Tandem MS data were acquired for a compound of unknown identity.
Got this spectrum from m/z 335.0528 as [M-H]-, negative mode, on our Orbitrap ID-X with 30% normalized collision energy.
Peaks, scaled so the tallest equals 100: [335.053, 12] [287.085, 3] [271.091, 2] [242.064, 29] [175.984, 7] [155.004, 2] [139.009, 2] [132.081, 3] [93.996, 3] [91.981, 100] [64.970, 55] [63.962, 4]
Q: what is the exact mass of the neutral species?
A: 336.0602
Q: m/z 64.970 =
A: HO2S-
Q: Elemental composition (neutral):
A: C15H16N2O3S2
Q: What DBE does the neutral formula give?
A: 9
Q: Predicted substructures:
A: amide, sulfonamide, benzene ring, thiophene
Q: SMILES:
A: CNS(=O)(=O)c1csc(C(=O)N2CCc3cccc(C)c32)c1
